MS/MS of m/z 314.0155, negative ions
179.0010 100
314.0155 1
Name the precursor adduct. [M-H]-. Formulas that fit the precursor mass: C15H10ClN3OS (-1.7 ppm), C12H13NO5S2 (-2.3 ppm), C10H13ClF2NO4P (-3.5 ppm); 35 CHNOPSFCl formulas within 5 ppm. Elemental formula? C15H10ClN3OS. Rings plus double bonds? 12. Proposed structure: c1ccccc1-c1nsc(NC(=O)c2ccccc2Cl)n1. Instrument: Orbitrap ID-X. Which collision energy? 45% (normalized).
